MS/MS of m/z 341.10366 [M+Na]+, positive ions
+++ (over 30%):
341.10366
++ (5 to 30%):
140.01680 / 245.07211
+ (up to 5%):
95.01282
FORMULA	C15H18N4O2S
FRAGMENTS	245.07211 C11H14N2NaOS+; 140.01680 C6H6NOS+
SMILES	C1CCN(C(=O)c2sc(C)nc2C)CC1Oc1cccnn1
INSTRUMENT	Orbitrap ID-X
COLLISION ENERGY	stepped or merged NCE 20/30/60
